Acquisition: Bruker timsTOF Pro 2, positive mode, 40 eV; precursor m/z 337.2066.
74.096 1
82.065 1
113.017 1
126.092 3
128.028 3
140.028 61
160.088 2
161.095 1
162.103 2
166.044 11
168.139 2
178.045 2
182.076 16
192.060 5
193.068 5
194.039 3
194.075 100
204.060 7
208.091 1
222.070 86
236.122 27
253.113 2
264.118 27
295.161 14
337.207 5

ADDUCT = [M+H]+
FORMULA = C17H28N4OS
FRAGMENTS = 222.070 C10H12N3OS+, 194.075 C9H12N3S+, 140.028 C5H6N3S+
SMILES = C1CC(C(=O)N(C)C(C)C)CCN1c1ccc(SC(C)C)nn1
